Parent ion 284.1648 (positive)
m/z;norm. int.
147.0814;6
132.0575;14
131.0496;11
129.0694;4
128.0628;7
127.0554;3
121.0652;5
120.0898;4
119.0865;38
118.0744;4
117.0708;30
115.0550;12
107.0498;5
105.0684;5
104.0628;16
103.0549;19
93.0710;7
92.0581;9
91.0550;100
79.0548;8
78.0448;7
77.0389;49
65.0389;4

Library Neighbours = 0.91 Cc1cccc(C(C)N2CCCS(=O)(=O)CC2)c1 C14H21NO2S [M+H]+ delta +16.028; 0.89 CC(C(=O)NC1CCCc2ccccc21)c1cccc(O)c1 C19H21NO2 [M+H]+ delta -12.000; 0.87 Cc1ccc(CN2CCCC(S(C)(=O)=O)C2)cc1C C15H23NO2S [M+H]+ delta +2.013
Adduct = [M+H]+
Neutral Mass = 283.1572
Formula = C18H21NO2
Fragments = 119.0865 C9H11+; 91.0550 C7H7+; 77.0389 C6H5+
Rdbe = 9
Smiles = COc1ccc(CNC2CCCc3ccccc32)cc1O
Instrument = Bruker timsTOF Pro 2
Collision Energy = 60 eV
Ccs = 172.0
